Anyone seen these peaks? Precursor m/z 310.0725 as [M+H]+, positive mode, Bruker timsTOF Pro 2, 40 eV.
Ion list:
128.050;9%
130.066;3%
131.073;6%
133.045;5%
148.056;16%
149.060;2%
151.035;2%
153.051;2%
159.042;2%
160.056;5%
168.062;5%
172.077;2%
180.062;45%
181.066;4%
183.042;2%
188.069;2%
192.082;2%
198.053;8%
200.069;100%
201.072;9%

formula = C12H14F3NO3S
smiles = FC(F)(F)c1ccccc1C1CN(S(C)(=O)=O)CCO1
name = 4-methanesulfonyl-2-[2-(trifluoromethyl)phenyl]morpholine
